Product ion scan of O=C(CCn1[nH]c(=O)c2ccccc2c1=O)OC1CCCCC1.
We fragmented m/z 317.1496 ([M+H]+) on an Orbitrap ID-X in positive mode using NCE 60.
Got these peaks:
55.0176  27 C3H3O+
55.0539  6 C4H7+
83.0851  3 C6H11+
130.0284  27
148.0388  10
163.0498  87 C8H7N2O2+
175.0499  100 C9H7N2O2+
217.0605  4 C11H9N2O3+
